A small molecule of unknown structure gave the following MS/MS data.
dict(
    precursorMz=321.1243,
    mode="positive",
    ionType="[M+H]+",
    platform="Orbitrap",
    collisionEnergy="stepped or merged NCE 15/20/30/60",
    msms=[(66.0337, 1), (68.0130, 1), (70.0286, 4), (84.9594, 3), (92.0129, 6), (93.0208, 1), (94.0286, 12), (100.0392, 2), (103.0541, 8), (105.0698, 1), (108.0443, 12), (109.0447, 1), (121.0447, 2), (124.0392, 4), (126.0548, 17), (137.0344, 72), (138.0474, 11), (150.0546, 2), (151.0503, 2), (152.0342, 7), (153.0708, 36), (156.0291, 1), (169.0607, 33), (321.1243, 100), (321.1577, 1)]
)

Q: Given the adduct [M+H]+, what is the neutral mass? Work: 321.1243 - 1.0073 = 320.1170 Da.
formula_candidates=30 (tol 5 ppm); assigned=C16H17FN2O4; error=-0.7 ppm; rdbe=9
Interpreting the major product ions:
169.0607 C7H9N2O3+, loss of C9H9FO
153.0708 C9H10FO+, loss of C7H8N2O3
138.0474 C8H7FO+, loss of C8H11N2O3
137.0344 C6H5N2O2+, loss of C10H13FO2
126.0548 C6H8NO2+, loss of C10H10FNO2
108.0443 C6H6NO+, loss of C10H12FNO3
94.0286 C5H4NO+, loss of C11H14FNO3
Fragment-to-structure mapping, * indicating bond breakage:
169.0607 *NC(=O)c1c[nH]c(=O)cc1OC
153.0708 *C(C)c1ccc(OC)c(F)c1
137.0344 *NC(=O)c1c[nH]c(=O)cc1*
126.0548 *c1c[nH]c(=O)cc1OC
Conclusion: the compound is COc1ccc(C(C)NC(=O)c2c[nH]c(=O)cc2OC)cc1F, formula C16H17FN2O4.
